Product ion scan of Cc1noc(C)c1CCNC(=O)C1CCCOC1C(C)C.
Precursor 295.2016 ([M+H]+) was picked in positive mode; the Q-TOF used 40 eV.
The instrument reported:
# Mass | rel_int
82.066 | 1000
124.076 | 878
109.102 | 429
141.103 | 361
67.055 | 146
167.082 | 136
81.070 | 114
112.076 | 94
71.050 | 81
127.112 | 53
154.123 | 50
137.096 | 45
